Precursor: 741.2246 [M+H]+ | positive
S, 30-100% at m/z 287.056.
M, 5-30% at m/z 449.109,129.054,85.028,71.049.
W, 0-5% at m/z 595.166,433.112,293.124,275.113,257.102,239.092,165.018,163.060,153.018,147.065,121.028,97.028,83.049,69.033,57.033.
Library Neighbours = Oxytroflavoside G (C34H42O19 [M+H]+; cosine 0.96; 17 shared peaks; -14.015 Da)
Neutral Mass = 740.2164
Formula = C33H40O19
Fragments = 449.109 C21H21O11+, 287.056 C15H11O6+, 85.028 C4H5O2+
Diagnostic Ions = 153.018 = flavonoid A-ring RDA ion (1,3A+)
Rdbe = 14
Class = Flavonoid glycosides
Np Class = Shikimates and Phenylpropanoids > Flavonoids > Flavonols
Smiles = CC1OC(OCC2OC(Oc3c(-c4ccc(O)cc4)oc4cc(O)cc(O)c4c3=O)C(OC3OC(C)C(O)C(O)C3O)C(O)C2O)C(O)C(O)C1O
Name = Clitorin
Reported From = Lysimachia nummularia, Lysimachia fortunei, among others
Instrument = Orbitrap ID-X
Collision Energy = merged NCE 15/20/60
